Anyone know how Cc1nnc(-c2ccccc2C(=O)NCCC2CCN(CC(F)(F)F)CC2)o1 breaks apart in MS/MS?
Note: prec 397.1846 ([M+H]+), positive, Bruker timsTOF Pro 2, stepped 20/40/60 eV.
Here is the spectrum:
90.0343	10
105.0340	11
130.0297	16
146.0246	7
160.0404	5
187.0513	100
190.0852	3
194.1160	14
397.1867	97
Ion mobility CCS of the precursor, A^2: 182.3
